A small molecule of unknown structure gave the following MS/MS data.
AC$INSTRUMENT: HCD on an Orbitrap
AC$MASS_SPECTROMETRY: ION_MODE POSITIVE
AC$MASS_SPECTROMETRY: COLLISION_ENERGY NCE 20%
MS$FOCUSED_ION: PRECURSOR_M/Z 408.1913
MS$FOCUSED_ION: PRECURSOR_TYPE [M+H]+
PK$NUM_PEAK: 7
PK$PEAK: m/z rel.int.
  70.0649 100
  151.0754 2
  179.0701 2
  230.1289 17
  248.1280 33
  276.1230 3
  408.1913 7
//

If [M+H]+ is correct, the neutral compound is 408.1913 - 1.0073 = 407.1840 Da.
Q: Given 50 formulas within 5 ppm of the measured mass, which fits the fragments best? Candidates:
C18H26ClN7O2 +0.9 ppm, 100%
C23H25N3O4 -1.2 ppm, 100%
C17H26N7O3P +1.3 ppm, 100%
Parsimony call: C23H25N3O4 (-1.2 ppm, RDBE 13) beats C18H26ClN7O2, which covers the fragments equally but needs more heteroatom kinds.
Interpreting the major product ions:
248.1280 C14H18NO3+, loss of C9H8N2O
230.1289 C13H16N3O+, loss of C10H10O3
70.0649 C4H8N+, loss of C19H18N2O4; pyrrolinium (proline/pyrrolidine immonium)
Fragment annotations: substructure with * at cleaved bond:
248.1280 *C1CCCN1C(=O)Cc1cc(OC)cc(OC)c1
230.1289 *N1CCCC1c1nc(-c2ccc(C)cc2)no1
70.0649 *C1CCCN1*
Everything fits 2-(3,5-DIMETHOXYPHENYL)-1-{2-[3-(4-METHYLPHENYL)-1,2,4-OXADIAZOL-5-YL]PYRROLIDIN-1-YL}ETHAN-1-ONE, C23H25N3O4, SMILES COc1cc(CC(=O)N2CCCC2c2nc(-c3ccc(C)cc3)no2)cc(OC)c1.
Closely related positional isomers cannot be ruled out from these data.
